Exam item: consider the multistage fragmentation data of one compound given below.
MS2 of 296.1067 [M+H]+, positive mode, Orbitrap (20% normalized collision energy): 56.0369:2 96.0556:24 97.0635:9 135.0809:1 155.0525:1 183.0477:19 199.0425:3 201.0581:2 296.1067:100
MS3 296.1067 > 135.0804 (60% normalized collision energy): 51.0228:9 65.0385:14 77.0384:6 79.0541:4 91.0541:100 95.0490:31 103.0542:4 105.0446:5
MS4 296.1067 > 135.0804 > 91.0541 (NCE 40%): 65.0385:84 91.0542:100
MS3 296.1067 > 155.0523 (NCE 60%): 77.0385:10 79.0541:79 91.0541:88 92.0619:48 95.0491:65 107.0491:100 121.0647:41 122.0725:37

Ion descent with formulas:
C13H18N3O3S+ -(C4H7N3O2S)-> C9H11O+ -(C2H4O)-> C7H7+
C13H18N3O3S+ -(C5H7N3O2)-> C8H11OS+
Question: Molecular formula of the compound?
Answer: C13H17N3O3S
Question: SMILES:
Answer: COc1cc(C)c(S(=O)(=O)Nc2cn[nH]c2C)cc1C
